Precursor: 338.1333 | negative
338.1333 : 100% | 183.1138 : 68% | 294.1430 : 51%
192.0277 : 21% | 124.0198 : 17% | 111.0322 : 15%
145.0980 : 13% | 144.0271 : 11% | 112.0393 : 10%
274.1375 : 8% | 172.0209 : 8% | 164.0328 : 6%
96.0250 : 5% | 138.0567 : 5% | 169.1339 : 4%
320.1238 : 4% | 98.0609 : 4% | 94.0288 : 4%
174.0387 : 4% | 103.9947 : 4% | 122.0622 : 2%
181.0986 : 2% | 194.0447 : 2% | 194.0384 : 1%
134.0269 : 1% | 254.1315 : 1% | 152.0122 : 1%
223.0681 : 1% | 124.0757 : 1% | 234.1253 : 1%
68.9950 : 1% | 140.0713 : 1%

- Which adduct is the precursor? [M-H]-
- Which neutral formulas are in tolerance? C13H20F3N3O4 (0.0 ppm), C15H24ClF2NO3 (-2.1 ppm), C9H22FN9S2 (-5.3 ppm), C9H16F3N9O2 (+7.9 ppm); 48 CHNOPSFCl formulas within 10 ppm
- Anyone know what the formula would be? C13H20F3N3O4
- What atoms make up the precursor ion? C13H19F3N3O4-
- Write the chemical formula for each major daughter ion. 294.1430 C12H19F3N3O2-; 192.0277 C7H5F3NO2-; 183.1138 C9H15N2O2-
- Number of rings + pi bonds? 4
- Translate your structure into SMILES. CN(C)CCN(CC(=O)O)C(=O)C1CC(=O)N(CC(F)(F)F)C1
- Instrument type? Bruker timsTOF Pro 2
- Which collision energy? stepped 20/40/60 eV
- CCS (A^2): 183.4
